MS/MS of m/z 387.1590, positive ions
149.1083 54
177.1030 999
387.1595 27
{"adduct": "[M+H]+", "formula": "C20H23ClN4O2", "smiles": "CCCn1ncc(C(=O)NC2CCN(c3ccc(Cl)cc3)C2=O)c1C1CC1", "instrument": "Bruker timsTOF Pro 2", "collision_energy": "20 eV", "ccs": "197.6"}
